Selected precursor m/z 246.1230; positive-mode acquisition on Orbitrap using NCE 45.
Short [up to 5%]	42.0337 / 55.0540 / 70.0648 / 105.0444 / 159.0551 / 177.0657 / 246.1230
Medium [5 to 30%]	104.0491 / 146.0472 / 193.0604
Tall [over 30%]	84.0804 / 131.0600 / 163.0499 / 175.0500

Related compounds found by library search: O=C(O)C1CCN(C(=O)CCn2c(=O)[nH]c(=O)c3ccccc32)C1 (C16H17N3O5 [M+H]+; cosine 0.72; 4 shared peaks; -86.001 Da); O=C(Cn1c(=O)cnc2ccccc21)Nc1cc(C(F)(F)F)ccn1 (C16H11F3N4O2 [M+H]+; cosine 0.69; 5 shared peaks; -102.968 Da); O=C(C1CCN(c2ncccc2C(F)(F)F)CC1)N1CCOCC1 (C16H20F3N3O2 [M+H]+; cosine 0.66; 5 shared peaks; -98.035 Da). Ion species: [M+H]+. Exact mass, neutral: 245.1164. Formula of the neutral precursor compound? C13H15N3O2. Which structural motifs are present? carboxylic acid, tertiary amine, pyridine, pyrrolidine, imidazole. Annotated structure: O=C(O)c1cccn2cc(CN3CCCC3)nc12.
